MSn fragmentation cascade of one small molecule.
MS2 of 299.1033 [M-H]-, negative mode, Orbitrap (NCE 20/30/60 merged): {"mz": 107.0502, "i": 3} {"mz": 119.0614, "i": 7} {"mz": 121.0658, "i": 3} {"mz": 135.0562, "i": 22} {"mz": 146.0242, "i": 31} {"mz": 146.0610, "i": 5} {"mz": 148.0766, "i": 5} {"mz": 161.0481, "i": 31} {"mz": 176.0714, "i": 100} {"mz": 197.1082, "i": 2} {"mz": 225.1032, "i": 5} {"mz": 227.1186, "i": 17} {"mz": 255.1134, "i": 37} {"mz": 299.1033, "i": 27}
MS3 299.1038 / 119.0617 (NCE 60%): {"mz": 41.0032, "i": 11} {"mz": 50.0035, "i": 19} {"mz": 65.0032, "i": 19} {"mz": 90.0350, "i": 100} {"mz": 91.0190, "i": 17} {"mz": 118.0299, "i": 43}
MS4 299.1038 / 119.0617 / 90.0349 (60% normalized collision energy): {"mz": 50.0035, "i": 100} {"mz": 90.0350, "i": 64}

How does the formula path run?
C16H15N2O4-, minus C9H8O4 gives C7H7N2-, minus CH3N gives C6H4N-
1. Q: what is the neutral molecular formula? C16H16N2O4
2. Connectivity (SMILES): COc1cccc(CN(C)C(=O)c2ccc(C(=O)O)cn2)c1
